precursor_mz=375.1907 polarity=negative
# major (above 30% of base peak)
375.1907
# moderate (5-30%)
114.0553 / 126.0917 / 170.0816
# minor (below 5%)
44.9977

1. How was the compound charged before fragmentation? [M-H]-
2. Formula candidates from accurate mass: C19H31F2O3P (+0.2 ppm), C10H30Cl2N10O (-0.4 ppm), C15H32Cl2F2N4 (+2.0 ppm), C20H28N2O5 (-4.9 ppm); 29 CHNOPSFCl formulas within 5 ppm
3. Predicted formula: C20H28N2O5
4. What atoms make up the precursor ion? C20H27N2O5-
5. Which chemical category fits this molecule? Organic acids and derivatives > Carboxylic acids and derivatives > Amino acids, peptides, and analogues
6. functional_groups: carboxylic acid, ester, amide, secondary amine, benzene ring, pyrrolidine
7. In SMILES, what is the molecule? CCOC(=O)C(CCc1ccccc1)NC(C)C(=O)N1CCCC1C(=O)O
8. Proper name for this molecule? enalapril
9. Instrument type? Orbitrap ID-X
10. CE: NCE 20%
